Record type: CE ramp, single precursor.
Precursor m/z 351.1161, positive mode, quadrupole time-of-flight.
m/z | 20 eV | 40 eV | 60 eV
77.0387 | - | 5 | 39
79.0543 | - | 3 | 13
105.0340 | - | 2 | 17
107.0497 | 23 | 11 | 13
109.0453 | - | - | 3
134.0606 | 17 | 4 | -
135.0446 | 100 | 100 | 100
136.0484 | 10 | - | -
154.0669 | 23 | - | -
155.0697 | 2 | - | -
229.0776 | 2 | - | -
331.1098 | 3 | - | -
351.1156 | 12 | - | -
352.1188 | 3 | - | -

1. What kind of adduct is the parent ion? [M+H]+
2. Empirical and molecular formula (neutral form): C17H16F2N2O4
3. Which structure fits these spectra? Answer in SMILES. O=C(NCc1ccc2c(c1)OCO2)NCc1ccccc1OC(F)F
